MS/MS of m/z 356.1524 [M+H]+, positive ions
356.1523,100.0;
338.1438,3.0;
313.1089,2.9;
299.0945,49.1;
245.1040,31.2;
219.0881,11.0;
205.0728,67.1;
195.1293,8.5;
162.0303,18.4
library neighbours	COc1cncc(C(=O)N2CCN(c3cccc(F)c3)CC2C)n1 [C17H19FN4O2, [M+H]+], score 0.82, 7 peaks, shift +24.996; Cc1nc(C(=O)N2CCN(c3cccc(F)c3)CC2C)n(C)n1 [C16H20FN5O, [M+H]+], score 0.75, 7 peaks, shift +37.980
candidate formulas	C13H21F4N5S (-0.7 ppm), C18H18FN5O2 (+1.9 ppm), C10H19F6N5O2 (+2.3 ppm), C10H25N7O3S2 (-2.6 ppm), C16H17F4N5 (+8.8 ppm); 58 CHNOPSFCl formulas within 10 ppm
formula	C18H18FN5O2
precursor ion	C18H19FN5O2+
fragments	338.1438 C18H17FN5O+; 299.0945 C15H12FN4O2+; 245.1040 C12H13N4O2+; 219.0881 C10H11N4O2+; 205.0728 C9H9N4O2+; 195.1293 C11H16FN2+; 162.0303 C7H4N3O2+
name	5-[4-(2-fluorophenyl)-3-methylpiperazine-1-carbonyl]-1H,2H,3H-imidazo[4,5-b]pyridin-2-one
smiles	CC1CN(C(=O)c2ccc3[nH]c(=O)[nH]c3n2)CCN1c1ccccc1F
instrument	Bruker timsTOF Pro 2
collision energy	20 eV
ccs	187.4
